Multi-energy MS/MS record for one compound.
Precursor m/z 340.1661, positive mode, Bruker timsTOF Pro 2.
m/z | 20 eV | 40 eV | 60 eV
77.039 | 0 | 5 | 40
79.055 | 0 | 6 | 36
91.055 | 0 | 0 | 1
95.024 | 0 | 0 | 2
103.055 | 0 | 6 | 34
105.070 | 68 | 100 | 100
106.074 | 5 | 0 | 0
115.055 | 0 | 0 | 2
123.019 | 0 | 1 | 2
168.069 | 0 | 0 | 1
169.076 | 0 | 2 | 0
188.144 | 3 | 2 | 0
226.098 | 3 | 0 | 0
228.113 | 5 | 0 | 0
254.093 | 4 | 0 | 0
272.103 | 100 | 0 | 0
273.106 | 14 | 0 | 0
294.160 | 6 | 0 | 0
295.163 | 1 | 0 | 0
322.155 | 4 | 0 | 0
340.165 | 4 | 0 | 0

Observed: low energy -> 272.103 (C14H14N3O3+) base peak; high energy -> 105.070 (C8H9+) base peak.
{"adduct": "[M+H]+", "fragments": "272.103 C14H14N3O3+, 105.070 C8H9+, 103.055 C8H7+, 79.055 C6H7+, 77.039 C6H5+", "formula": "C19H21N3O3", "smiles": "O=C(O)c1cnc(C(=O)N(CCc2ccccc2)C2CCCC2)cn1"}
